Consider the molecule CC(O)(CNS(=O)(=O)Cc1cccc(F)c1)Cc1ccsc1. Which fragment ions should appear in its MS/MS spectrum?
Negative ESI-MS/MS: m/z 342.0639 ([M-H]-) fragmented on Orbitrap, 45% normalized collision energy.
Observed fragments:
intense, > 30 % at m/z 63.9618 [O2S-] 109.0451 173.0069 188.0175.
moderate, 5–30 % at m/z 64.9695 78.9727 [HNO2S-] 91.9805 134.0602 244.0437.
